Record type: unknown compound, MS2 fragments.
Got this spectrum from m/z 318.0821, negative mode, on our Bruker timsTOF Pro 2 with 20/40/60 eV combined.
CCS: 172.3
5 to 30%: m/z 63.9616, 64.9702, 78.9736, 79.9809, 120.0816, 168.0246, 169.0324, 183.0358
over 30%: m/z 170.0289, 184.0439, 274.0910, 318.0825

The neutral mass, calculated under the [M-H]- assumption, is 318.0821 + 1.0073 = 319.0894 Da.
Candidate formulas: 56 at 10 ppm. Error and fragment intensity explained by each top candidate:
C12H16F2N3O3P -1.1 ppm, 94%
C13H18FNO5S +1.3 ppm, 95%
C9H17N7O2S2 +2.7 ppm, 100%
C16H17NO4S +4.8 ppm, 100%
The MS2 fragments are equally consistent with C16H17NO4S and with C9H17N7O2S2; C16H17NO4S is the formula (+4.8 ppm, RDBE 9).
Diagnostic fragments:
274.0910 C15H16NO2S-, loss of carbon dioxide (CO2)
184.0439 C8H10NO2S-, loss of C8H6O2
183.0358 C8H9NO2S-, loss of C8H7O2
170.0289 C7H8NO2S-, loss of C9H8O2
169.0324 C8H9O2S-, loss of C8H7NO2
168.0246 C8H8O2S-, loss of C8H8NO2
79.9809 H2NO2S-, loss of C16H14O2
78.9736 HNO2S-, loss of C16H15O2
64.9702 HO2S-, loss of C16H15NO2
Fragment-to-structure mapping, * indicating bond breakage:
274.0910 *c1ccc(CNS(=O)(=O)c2cc(C)ccc2C)cc1
184.0439 *NS(=O)(=O)c1cc(C)ccc1C
183.0358 *NS(=O)(=O)c1cc(C)ccc1C
169.0324 *S(=O)(=O)c1cc(C)ccc1C
Final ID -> c1cc(C(=O)O)ccc1CNS(=O)(=O)c1cc(C)ccc1C | C16H17NO4S
